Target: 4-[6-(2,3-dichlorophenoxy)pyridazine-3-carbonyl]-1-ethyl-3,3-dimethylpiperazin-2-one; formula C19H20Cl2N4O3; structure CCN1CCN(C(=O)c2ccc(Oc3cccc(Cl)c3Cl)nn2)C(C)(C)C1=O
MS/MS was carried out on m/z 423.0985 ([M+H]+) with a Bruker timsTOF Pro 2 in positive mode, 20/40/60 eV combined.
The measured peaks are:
LARGE [30-100%] at m/z 337.063 [C15H15Cl2N4O+] 423.100 [C19H21Cl2N4O3+] 140.108 [C8H14NO+].
MEDIUM [5-30%] at m/z 310.016 338.060 405.088 [C19H19Cl2N4O2+] 265.989 [C11H6Cl2N3O+] 266.976.
